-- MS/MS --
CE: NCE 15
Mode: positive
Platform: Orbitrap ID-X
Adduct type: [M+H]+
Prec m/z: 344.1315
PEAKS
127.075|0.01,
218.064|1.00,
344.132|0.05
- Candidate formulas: C19H21NO3S (0.0 ppm), C11H25N3O5S2 (+1.9 ppm), C12H27ClN3O2PS (-2.3 ppm), C12H24ClFN3O3P (+4.2 ppm), C10H22ClN5O6 (-4.8 ppm); 30 CHNOPSFCl formulas within 5 ppm
- Neutral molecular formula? C19H21NO3S
- Annotate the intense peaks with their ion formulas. 218.064 C12H12NOS+
- Moieties: benzene ring
- Structure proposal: CC1CC(C(=O)N=S(=O)(c2ccccc2)c2ccccc2)CCO1
